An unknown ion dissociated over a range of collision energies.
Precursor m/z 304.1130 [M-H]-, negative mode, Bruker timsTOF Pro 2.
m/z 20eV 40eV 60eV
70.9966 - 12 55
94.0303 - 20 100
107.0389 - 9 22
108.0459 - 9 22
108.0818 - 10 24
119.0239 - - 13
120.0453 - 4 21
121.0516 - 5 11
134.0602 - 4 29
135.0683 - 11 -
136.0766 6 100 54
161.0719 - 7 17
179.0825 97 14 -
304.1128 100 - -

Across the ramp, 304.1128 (C15H18N3O2S-) is the base peak at the low end and 94.0303 (C5H4NO-) at the high end.
Fragments: 179.0825 C9H11N2O2-; 161.0719 C9H9N2O-; 136.0766 C8H10NO-; 135.0683 C8H9NO-; 134.0602 C8H8NO-; 121.0516 C7H7NO-; 120.0453 C7H6NO-; 119.0239 C6H3N2O-
Formula: C15H19N3O2S
Smiles: Cc1nc(C)c(CNC(=O)c2cc(O)nc(C(C)C)c2)s1
